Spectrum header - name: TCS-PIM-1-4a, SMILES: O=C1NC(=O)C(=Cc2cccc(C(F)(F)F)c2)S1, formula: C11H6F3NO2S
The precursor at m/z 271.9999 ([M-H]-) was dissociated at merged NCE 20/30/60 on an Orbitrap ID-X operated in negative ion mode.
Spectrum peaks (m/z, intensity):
strong (>30%): 200.9984 271.9988 41.9981
medium (5-30%): 180.9924
weak (<5%): 169.0267 160.9862
